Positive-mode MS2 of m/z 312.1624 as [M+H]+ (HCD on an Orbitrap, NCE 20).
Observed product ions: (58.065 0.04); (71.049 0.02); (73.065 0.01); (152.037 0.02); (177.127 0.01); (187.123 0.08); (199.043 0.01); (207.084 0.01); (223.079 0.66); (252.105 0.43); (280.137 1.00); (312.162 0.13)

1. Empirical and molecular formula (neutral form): C16H25NO3S
2. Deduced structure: COCCCNS(=O)(=O)c1ccc(C2CCCCC2)cc1
3. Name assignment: 4-cyclohexyl-N-(3-methoxypropyl)benzenesulfonamide
